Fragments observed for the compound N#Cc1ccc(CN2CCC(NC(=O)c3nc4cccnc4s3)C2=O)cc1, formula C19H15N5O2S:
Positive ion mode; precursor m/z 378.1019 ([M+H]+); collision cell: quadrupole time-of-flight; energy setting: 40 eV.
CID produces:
Mass	Intensity	Annotation
116.050	100	C8H6N+
199.088	15	C12H11N2O+
162.997	12	C7H3N2OS+
135.002	10	C6H3N2S+
137.018	9	C6H5N2S+
162.013	7	C7H4N3S+
206.039	5	C9H8N3OS+
89.039	4	C7H5+
Collision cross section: 197.1
